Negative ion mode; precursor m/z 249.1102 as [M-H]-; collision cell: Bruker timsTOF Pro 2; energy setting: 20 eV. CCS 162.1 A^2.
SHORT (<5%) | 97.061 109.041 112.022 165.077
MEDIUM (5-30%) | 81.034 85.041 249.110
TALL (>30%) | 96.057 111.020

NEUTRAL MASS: 250.1178
PRECURSOR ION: C10H13N6O2-
FRAGMENTS: 96.057 C4H6N3-, 85.041 C3H5N2O-
FORMULA: C10H14N6O2
RDBE: 7
GROUPS: urea; pyrazole
NAME: 1-[1-(3-methyl-1,2,4-oxadiazol-5-yl)ethyl]-3-(1-methyl-1H-pyrazol-5-yl)urea
SMILES: n1(C)nccc1NC(=O)NC(C)c1nc(C)no1
